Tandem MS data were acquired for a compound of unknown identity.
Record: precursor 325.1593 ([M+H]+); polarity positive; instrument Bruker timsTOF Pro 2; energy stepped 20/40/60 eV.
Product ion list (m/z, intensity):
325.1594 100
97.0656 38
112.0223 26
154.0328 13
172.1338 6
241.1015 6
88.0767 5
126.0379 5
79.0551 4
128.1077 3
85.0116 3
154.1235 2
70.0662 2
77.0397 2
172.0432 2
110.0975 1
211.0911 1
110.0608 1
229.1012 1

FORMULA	C16H24N2O3S
GROUPS	amide, morpholine, thiazole
SMILES	c1nc(C)c(CCC(=O)N2CC(C)OC3(CCCOC3)C2)s1
